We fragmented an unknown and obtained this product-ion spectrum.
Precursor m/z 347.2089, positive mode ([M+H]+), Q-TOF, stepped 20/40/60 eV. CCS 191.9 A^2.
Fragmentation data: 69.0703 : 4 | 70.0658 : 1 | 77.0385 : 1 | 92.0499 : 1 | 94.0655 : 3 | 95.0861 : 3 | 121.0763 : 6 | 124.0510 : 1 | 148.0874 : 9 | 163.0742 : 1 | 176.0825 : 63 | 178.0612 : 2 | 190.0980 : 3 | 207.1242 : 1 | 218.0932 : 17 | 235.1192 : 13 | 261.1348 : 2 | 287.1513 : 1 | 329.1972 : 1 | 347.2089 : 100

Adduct [M+H]+ -> M = 347.2089 - 1.0073 = 346.2016 Da
My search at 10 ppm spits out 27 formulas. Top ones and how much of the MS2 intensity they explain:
C15H27FN4O4 0.0 ppm, 76%
C16H31N2O4P -1.5 ppm, 99%
C17H31ClN2O3 -2.0 ppm, 93%
C18H26N4O3 +3.3 ppm, 100%
C14H30F3N2O2P +5.6 ppm, 88%
Equal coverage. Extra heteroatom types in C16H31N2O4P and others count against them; C18H26N4O3 stands (+3.3 ppm, RDBE 8).
My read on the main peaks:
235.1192 C11H15N4O2+, loss of C7H12O
218.0932 C11H12N3O2+, loss of C7H15NO
190.0980 C10H12N3O+, loss of C8H15NO2
176.0825 C9H10N3O+, loss of C9H17NO2
148.0874 C8H10N3+, loss of C10H17NO3
94.0655 C6H8N+, loss of C12H19N3O3
69.0703 C5H9+, loss of C13H18N4O3
Substructure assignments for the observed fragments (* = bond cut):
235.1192 *NC(=O)CCc1c(C)nc2cc(O)nn2c1C
218.0932 *C(=O)CCc1c(C)nc2cc(O)nn2c1C
190.0980 *CCc1c(C)nc2cc(O)nn2c1C
176.0825 *Cc1c(C)nc2cc(O)nn2c1C
The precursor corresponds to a C18H26N4O3 species with structure C(CC(=O)NC1CC(C)OC(C)C1)c1c(C)nc2cc(O)nn2c1C.
